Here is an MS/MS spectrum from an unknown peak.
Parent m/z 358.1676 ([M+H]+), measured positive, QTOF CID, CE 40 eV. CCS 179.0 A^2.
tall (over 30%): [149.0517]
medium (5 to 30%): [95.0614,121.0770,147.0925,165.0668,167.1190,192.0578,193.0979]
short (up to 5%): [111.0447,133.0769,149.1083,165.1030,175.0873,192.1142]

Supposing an [M+H]+ ion, M works out to 358.1676 - 1.0073 = 357.1603 Da.
Against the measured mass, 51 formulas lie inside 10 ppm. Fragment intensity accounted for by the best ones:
C18H20FN5O2 +0.6 ppm, 100%
C19H24N3O2P -0.8 ppm, 100%
C15H21F2N5O3 -2.6 ppm, 100%
C13H23N7O3S +5.6 ppm, 100%
Candidates C18H20FN5O2 and C19H24N3O2P share identical fragment coverage; final call C18H20FN5O2 (+0.6 ppm, RDBE 11).
Top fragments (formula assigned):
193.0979 C10H13N2O2+, loss of C8H8FN3
192.0578 C9H7FN3O+, loss of C9H14N2O
165.0668 C8H9N2O2+, loss of C10H12FN3
149.0517 C8H6FN2+, loss of C10H15N3O2
Which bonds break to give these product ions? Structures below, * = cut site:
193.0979 *C(=O)C1CCCOC1c1ccnn1C
192.0578 *C(=O)NCc1nc2cc(F)ccc2[nH]1
149.0517 *Cc1nc2cc(F)ccc2[nH]1
Formula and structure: C18H20FN5O2; Cn1nccc1C1OCCCC1C(=O)NCc1nc2cc(F)ccc2[nH]1
